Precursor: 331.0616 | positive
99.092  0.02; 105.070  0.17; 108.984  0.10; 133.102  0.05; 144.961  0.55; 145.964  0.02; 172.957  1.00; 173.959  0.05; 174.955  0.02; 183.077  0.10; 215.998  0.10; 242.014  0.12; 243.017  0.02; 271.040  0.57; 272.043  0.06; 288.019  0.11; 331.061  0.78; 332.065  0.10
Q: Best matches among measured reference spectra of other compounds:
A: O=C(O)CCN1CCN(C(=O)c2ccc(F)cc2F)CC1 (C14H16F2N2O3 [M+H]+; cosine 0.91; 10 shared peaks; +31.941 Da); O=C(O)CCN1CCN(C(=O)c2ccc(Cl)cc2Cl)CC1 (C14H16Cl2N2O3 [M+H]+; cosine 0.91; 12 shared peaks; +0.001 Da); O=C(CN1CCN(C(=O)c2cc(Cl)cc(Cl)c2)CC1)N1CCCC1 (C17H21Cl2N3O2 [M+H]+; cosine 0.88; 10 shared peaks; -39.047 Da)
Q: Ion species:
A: [M+H]+
Q: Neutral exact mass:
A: 330.0538
Q: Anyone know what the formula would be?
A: C14H16Cl2N2O3
Q: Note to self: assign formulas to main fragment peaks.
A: 288.019 C12H12Cl2NO3+, 271.040 C12H13Cl2N2O+, 242.014 C11H10Cl2NO+, 215.998 C9H8Cl2NO+, 183.077 C8H11N2O3+, 172.957 C7H3Cl2O+, 144.961 C6H3Cl2+, 108.984 C6H2Cl+
Q: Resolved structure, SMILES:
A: Clc1cc(Cl)cc(C(=O)N2CCN(CCC(=O)O)CC2)c1
Q: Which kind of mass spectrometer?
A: Bruker timsTOF Pro 2
Q: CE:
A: 20/40/60 eV combined
Q: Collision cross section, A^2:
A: 180.3
